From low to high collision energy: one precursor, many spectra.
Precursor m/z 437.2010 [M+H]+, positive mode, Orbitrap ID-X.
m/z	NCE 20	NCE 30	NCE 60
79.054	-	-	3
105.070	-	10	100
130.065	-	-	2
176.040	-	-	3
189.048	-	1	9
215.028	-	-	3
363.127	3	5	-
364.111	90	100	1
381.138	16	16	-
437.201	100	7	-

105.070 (C8H9+) becomes the base peak at high energy, while 437.201 (C24H29N4O2S+) holds that role at low energy.
1. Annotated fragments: 381.138 C20H21N4O2S+; 364.111 C20H18N3O2S+; 105.070 C8H9+
2. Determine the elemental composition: C24H28N4O2S
3. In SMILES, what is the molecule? Cc1ccc(CNC(=O)c2ccc(-n3ccnc3SCC(=O)NC(C)(C)C)cc2)cc1
